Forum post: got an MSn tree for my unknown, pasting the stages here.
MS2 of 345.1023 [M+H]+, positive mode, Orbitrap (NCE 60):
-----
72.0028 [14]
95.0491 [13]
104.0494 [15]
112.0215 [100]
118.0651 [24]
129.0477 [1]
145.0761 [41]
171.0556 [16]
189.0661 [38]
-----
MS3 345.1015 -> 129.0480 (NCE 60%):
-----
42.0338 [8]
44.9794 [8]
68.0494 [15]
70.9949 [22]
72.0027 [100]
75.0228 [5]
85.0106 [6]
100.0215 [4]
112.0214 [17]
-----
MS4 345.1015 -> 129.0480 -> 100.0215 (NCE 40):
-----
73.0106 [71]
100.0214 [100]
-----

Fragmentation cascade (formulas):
C16H17N4O3S+ -(C11H8N2O3)-> C5H9N2S+ -(CH3N)-> C4H6NS+
Question: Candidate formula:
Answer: C16H16N4O3S
Question: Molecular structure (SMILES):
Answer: n1c(C)csc1CNC(=O)C1CC(C(=O)O)=NN1c1ccccc1
Question: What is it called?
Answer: 5-{[(4-methyl-1,3-thiazol-2-yl)methyl]carbamoyl}-1-phenyl-4,5-dihydro-1H-pyrazole-3-carboxylic acid
